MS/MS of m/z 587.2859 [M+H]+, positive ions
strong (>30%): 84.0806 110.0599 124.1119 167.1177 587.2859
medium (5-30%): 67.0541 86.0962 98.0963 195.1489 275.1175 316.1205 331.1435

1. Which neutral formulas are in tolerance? C33H38N4O6 (-0.9 ppm), C25H45ClF6N2O2S (-1.4 ppm), C20H43ClF4N8O3S (-2.9 ppm), C22H39F4N8O4P (+3.1 ppm); 233 CHNOPSFCl formulas within 5 ppm
2. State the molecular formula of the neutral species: C33H38N4O6
3. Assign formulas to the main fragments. 167.1177 C9H15N2O+; 124.1119 C8H14N+; 110.0599 C6H8NO+
4. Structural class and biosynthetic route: Alkaloids / Tryptophan alkaloids / Pyrroloquinoline alkaloids
5. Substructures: lactone; alcohol; tertiary amine; carbamate; benzene ring; pyridine; piperidine
6. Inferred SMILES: c12c(cc3n(c1=O)Cc1c-3nc3ccc(OC(=O)N4CCC(N5CCCCC5)CC4)cc3c1CC)C(O)(CC)C(=O)OC2
7. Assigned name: irinotecan
8. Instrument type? Orbitrap ID-X
9. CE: merged NCE 20/45/60
